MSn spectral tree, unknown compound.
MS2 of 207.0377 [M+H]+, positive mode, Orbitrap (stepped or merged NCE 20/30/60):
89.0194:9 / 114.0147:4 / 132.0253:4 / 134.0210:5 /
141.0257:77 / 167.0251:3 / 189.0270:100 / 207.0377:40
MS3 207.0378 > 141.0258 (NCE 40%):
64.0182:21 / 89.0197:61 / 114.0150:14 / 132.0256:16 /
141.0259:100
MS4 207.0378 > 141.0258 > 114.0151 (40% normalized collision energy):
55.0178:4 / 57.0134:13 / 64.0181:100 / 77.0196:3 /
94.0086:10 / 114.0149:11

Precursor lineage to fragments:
C7H6F3N2O2+ -(CH3FO2)-> C6H3F2N2+ -(CHN)-> C5H2F2N+
Formula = C7H5F3N2O2
Name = 2-AMINO-4-(TRIFLUOROMETHYL)NICOTINIC ACID
Smiles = Nc1nccc(C(F)(F)F)c1C(=O)O
